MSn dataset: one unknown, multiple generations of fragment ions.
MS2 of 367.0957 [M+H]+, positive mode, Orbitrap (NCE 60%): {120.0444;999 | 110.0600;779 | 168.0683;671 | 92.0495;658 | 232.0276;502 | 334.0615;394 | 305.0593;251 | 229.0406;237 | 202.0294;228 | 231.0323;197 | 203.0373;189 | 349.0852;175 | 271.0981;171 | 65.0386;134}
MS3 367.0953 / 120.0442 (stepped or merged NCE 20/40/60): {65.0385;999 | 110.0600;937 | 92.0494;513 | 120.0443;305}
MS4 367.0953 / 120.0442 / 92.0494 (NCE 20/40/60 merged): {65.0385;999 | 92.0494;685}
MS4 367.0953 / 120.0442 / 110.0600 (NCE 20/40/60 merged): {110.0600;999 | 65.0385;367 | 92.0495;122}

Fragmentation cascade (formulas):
C19H16ClN4O2+, minus C12H10ClN3O gives C7H6NO+, minus CO gives C6H6N+
Formula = C19H15ClN4O2
Class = Indoles and derivatives / Pyridoindoles
Smiles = Cc1ncccc1C(=O)Nc1c(OC)c(Cl)cc2c1[nH]c1cnccc12
